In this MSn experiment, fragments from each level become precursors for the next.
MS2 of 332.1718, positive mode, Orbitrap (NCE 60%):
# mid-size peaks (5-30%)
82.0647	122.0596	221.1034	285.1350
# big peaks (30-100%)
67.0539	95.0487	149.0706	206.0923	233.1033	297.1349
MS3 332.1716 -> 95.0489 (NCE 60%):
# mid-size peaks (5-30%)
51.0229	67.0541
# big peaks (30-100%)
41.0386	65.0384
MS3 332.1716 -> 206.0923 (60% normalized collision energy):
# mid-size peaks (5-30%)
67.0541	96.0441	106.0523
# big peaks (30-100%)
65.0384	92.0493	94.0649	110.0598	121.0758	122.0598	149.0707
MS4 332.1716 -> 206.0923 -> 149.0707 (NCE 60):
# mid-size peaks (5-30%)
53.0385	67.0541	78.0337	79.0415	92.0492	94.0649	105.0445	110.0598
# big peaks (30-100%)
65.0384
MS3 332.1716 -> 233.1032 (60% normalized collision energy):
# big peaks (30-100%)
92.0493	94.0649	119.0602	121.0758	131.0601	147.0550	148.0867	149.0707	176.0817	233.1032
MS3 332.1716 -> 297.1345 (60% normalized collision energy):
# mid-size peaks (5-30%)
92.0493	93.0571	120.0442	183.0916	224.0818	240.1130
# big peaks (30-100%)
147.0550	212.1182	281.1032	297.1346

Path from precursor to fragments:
C16H22N5O3+ -(C10H15N5O2)-> C6H7O+
C16H22N5O3+ -(C6H10N2O)-> C10H12N3O2+ -(C2H3NO)-> C8H9N2O+
C16H22N5O3+ -(C5H9NO)-> C11H13N4O2+
C16H22N5O3+ -(H5NO)-> C16H17N4O2+
1. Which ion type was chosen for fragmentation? [M+H]+
2. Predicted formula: C16H21N5O3
3. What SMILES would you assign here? C1CC(C(N)=O)CCN1c1c(C)cnc2c1c(=O)n(C)c(=O)n2C
